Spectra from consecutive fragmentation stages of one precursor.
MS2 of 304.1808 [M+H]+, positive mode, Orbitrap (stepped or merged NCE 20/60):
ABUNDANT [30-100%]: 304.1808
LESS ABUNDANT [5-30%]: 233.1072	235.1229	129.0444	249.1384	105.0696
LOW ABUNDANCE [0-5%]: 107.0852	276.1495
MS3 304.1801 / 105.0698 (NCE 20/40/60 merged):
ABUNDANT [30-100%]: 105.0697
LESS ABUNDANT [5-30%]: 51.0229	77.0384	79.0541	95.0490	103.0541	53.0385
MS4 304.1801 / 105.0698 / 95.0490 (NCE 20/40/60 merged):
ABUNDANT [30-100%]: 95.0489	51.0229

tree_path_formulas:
C20H22N3+, minus C12H13N3 gives C8H9+
- what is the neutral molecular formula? C20H21N3
- What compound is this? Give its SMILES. Cc1ccc(-c2nnc(N3CCCC3)c3ccccc23)cc1C
